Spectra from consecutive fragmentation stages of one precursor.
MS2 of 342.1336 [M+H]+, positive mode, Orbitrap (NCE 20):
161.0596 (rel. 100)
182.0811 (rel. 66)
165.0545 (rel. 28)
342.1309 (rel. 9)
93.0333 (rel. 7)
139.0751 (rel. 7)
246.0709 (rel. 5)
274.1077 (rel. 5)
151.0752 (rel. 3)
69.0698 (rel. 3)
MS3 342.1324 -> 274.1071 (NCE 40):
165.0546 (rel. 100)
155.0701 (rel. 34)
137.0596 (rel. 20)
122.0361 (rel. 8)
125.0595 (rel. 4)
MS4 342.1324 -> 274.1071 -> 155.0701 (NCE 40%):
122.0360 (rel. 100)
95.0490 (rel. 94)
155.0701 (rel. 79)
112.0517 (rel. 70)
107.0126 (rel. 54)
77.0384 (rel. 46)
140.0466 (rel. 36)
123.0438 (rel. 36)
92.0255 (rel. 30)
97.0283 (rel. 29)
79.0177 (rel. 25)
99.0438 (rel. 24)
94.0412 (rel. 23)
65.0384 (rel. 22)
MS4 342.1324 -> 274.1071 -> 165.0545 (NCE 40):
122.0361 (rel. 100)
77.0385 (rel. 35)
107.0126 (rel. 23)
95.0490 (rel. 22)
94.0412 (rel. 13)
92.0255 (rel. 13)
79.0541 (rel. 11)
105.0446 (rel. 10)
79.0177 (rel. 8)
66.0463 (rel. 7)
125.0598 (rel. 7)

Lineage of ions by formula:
C19H20NO5+ -(C4H4O)-> C15H16NO4+ -(C6H7NO)-> C9H9O3+
State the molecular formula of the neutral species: C19H19NO5
Any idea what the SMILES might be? COc1cc(OC)cc(C(=O)NCC(c2ccco2)c2ccco2)c1
